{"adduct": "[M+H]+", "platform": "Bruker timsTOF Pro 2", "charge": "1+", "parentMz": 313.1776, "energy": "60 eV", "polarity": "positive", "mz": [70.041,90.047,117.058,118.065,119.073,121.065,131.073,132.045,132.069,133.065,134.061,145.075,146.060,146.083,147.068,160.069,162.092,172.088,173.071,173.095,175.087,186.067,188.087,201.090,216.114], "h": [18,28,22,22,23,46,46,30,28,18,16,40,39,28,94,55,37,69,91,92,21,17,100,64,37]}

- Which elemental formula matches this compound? C16H20N6O
- Canonical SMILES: c1(-c2ccc(OC)cc2)cnc(NCc2ncnn2CC)n1C
